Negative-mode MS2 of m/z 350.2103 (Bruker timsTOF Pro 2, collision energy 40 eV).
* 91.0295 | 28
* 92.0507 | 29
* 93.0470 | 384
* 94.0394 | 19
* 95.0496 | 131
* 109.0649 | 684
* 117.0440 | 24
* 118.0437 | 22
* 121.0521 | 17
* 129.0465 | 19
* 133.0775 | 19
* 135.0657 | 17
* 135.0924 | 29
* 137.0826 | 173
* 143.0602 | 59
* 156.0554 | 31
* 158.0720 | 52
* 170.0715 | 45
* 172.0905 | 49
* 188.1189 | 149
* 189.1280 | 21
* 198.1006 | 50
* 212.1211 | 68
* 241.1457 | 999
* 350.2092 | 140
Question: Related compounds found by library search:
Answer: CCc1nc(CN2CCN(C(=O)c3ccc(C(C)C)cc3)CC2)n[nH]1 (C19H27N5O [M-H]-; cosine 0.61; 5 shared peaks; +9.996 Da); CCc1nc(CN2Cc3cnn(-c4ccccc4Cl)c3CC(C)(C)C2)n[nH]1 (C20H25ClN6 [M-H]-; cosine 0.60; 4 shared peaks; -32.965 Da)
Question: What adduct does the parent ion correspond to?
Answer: [M-H]-
Question: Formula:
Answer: C19H25N7
Question: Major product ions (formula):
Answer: 241.1457 C14H17N4-, 109.0649 C5H7N3-, 93.0470 C5H5N2-
Question: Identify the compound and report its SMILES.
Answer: c12c(cnn1-c1ccncc1)CN(Cc1n[nH]c(CC)n1)CC(C)(C)C2
